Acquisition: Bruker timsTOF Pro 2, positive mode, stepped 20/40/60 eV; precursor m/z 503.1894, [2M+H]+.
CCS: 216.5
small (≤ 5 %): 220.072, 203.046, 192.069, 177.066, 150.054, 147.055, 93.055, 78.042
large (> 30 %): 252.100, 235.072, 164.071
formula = C11H13N3O4
fragments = 235.072 C11H11N2O4+; 220.072 C10H10N3O3+; 177.066 C9H9N2O2+; 164.071 C9H10NO2+
smiles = COC(=O)c1cccc(NCC(=O)NC(N)=O)c1
